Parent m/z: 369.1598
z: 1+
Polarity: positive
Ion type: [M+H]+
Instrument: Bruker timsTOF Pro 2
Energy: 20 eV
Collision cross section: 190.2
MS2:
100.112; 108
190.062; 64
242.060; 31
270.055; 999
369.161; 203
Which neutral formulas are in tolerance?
C16H24N4O4S (+1.9 ppm), C10H25N8O3PS (+4.7 ppm), C19H18F2N6 (-9.7 ppm); 81 CHNOPSFCl formulas within 10 ppm
Based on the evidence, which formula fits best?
C16H24N4O4S
Fragment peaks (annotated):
270.055 C10H12N3O4S+, 242.060 C9H12N3O3S+, 190.062 C9H8N3O2+, 100.112 C6H14N+
Identify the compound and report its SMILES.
C=C(C)CN(CC)C(=O)Cn1cnc2c(c1=O)CCN(S(C)(=O)=O)C2
